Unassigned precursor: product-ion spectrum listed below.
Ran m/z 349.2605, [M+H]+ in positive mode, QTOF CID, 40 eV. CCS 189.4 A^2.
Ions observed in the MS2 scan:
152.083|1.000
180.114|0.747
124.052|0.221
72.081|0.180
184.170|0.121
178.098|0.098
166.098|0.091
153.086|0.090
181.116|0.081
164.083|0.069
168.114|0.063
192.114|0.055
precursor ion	C19H33N4O2+
formula	C19H32N4O2
rdbe	6
smiles	CCOc1ccnc(N2CCCN(CC(O)C3CCCCC3)CC2)n1
